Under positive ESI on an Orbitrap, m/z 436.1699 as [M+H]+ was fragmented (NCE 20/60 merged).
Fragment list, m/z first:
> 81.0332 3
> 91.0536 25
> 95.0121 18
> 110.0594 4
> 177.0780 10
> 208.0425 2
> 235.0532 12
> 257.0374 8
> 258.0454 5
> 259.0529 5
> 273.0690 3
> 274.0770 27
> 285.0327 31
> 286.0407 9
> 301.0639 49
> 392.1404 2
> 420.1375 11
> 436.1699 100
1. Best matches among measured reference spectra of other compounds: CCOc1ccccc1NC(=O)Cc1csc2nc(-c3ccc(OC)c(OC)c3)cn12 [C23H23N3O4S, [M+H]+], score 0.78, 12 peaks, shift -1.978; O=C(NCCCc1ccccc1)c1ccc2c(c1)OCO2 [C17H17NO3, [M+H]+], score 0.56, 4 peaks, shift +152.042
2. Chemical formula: C24H25N3O3S
3. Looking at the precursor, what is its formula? C24H26N3O3S+
4. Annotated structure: CCN(Cc1ccccc1)C(=O)Cc1csc2nc(-c3ccc(OC)c(OC)c3)cn12
